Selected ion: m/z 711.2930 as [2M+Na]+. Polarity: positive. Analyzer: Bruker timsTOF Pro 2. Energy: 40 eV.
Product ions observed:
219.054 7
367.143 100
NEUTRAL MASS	344.1536
FORMULA	C19H21FN2O3
RDBE	10
SMILES	COc1ccccc1C(C)(C)NC(=O)c1cc(NC(C)=O)ccc1F
